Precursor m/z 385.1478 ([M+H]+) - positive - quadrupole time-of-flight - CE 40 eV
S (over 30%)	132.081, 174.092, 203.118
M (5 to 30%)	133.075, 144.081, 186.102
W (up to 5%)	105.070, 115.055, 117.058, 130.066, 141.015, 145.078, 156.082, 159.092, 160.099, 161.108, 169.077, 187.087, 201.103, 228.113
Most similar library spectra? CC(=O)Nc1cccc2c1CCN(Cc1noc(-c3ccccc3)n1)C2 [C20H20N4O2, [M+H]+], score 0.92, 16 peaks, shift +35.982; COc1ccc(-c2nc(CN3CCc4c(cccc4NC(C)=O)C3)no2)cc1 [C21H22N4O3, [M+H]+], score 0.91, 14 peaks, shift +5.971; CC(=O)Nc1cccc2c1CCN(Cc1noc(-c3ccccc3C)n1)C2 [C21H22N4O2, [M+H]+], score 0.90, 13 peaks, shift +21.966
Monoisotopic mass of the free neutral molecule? 384.1398
Neutral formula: C20H18F2N4O2
For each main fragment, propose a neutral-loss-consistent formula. 203.118 C12H15N2O+, 186.102 C11H12N3+, 174.092 C11H12NO+, 133.075 C8H9N2+, 132.081 C9H10N+
Enter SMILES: c1(-c2ccc(F)cc2F)nc(CN2CCc3c(cccc3NC(C)=O)C2)no1
